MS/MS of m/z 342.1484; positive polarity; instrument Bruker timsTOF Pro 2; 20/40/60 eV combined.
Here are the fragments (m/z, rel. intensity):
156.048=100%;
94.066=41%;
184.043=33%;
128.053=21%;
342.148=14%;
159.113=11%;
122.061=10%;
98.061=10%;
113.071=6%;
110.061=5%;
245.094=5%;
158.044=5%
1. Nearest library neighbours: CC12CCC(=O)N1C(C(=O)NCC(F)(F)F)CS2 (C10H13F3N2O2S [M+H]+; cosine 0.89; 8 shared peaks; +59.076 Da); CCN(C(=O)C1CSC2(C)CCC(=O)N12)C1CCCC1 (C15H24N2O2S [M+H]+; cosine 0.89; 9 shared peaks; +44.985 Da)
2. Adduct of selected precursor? [M+H]+
3. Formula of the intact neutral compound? C15H23N3O4S
4. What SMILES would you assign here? CCOC(=O)N1CCN(C(=O)C2CSC3(C)CCC(=O)N23)CC1
5. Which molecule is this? ethyl 4-{7a-methyl-5-oxo-hexahydropyrrolo[2,1-b][1,3]thiazole-3-carbonyl}piperazine-1-carboxylate
